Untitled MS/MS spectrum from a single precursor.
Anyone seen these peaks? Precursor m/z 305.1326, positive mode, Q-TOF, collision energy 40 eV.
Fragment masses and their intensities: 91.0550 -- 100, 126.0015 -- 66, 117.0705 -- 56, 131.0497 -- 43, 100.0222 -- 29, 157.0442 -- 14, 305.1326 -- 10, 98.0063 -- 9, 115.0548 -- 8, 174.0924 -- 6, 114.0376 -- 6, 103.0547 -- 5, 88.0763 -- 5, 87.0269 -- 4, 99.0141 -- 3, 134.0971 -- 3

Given [M+H]+, one obtains M = 305.1326 - 1.0073 = 304.1253 Da.
Candidate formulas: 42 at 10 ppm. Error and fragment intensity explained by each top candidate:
C16H20N2O2S +2.5 ppm, 100%
C11H21ClN6S +5.4 ppm, 96%
C9H17FN8OS +7.6 ppm, 100%
Tie-break: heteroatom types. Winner C16H20N2O2S (+2.5 ppm, RDBE 8); runner-up C9H17FN8OS needs more element kinds.
With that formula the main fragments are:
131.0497 C9H7O+, loss of C7H14N2OS
126.0015 C5H4NOS+, loss of C11H17NO
117.0705 C9H9+, loss of C7H12N2O2S
100.0222 C4H6NS+, loss of C12H15NO2
91.0550 C7H7+, loss of C9H14N2O2S; benzyl/tropylium
Fragmentation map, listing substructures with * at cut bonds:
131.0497 *OCC(*)Cc1ccccc1
126.0015 *C(=O)c1scnc1C
117.0705 *CC(*)Cc1ccccc1
100.0222 *c1scnc1C
Confirmed: COCC(Cc1ccccc1)N(C)C(=O)c1scnc1C (C16H20N2O2S).
